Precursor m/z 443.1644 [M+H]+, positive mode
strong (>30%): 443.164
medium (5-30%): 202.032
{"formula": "C24H22N6OS", "precursor_ion": "C24H23N6OS+", "groups": "amide; benzene ring; pyridine; piperazine; thiazole", "smiles": "Cc1nc(-c2ccccc2)sc1C(=O)N1CCN(c2ccc(-c3ccncc3)nn2)CC1", "instrument": "Orbitrap ID-X", "collision_energy": "NCE 20"}
